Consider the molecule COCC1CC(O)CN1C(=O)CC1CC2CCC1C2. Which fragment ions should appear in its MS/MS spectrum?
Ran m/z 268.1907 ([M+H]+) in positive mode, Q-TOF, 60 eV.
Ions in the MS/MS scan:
+++ [over 30%] at m/z 95.086 [C7H11+], 100.076 [C5H10NO+], 82.065 [C5H8N+].
++ [5 to 30%] at m/z 93.071 [C7H9+], 67.054 [C5H7+], 80.050 [C5H6N+], 70.028 [C3H4NO+], 109.100 [C8H13+], 79.054 [C6H7+], 83.049 [C5H7O+], 91.055 [C7H7+], 77.039, 81.070 [C6H9+].
Collision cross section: 163.9
